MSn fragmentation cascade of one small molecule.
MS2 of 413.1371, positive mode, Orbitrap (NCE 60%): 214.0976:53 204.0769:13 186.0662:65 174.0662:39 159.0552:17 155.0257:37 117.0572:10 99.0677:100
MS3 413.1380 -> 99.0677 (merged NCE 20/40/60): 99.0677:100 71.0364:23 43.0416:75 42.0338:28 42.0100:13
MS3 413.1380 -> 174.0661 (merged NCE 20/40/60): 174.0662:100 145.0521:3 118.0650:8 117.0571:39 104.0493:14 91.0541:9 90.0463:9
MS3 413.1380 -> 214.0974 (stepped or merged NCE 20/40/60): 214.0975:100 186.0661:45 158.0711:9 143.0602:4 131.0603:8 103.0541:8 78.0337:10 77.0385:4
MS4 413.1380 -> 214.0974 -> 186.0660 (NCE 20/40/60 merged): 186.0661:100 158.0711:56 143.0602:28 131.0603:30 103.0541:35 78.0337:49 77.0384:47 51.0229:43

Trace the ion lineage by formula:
C21H22ClN4O3+ -(C16H13ClN3O2)-> C5H9NO+
C21H22ClN4O3+ -(C12H14ClNO2)-> C9H8N3O+
C21H22ClN4O3+ -(C9H10ClNO2)-> C12H12N3O+ -(C2H4)-> C10H8N3O+
Precursor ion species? [M+H]+. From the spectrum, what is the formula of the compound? C21H21ClN4O3. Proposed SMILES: Cc1cc(OCC(=O)NCCCn2nc(-c3ccncc3)ccc2=O)ccc1Cl.
